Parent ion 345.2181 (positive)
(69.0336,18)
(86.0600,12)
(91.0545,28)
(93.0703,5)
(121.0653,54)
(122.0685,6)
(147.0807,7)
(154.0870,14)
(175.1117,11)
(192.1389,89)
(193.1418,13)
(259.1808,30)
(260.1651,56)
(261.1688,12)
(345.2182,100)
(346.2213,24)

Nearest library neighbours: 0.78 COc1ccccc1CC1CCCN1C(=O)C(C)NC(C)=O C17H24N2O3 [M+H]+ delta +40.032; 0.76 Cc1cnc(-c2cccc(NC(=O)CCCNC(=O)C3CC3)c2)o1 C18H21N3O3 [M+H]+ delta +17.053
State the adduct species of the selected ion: [M+H]+
Candidate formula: C20H28N2O3
Which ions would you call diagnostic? 91.0545 = benzyl/tropylium
Functional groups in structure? amide; methoxy; benzene ring; pyrrolidine
SMILES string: COc1ccccc1CC1CCCN1C(=O)CCCNC(=O)C1CC1
Compound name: N-(4-{2-[(2-methoxyphenyl)methyl]pyrrolidin-1-yl}-4-oxobutyl)cyclopropanecarboxamide
MS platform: Bruker timsTOF Pro 2
CE: 20/40/60 eV combined
Collision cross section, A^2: 181.9
